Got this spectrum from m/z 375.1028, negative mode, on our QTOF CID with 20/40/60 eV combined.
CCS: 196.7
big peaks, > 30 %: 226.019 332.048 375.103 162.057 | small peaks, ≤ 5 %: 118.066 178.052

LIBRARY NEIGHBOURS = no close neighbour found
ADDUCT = [M-H]-
NEUTRAL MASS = 376.1093
FORMULA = C18H20N2O5S
FRAGMENTS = 332.048 C15H12N2O5S-, 226.019 C9H8NO4S-, 162.057 C9H8NO2-, 118.066 C8H8N-
SMILES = CC(C)Oc1ccc(NS(=O)(=O)c2ccc(N3CCOC3=O)cc2)cc1
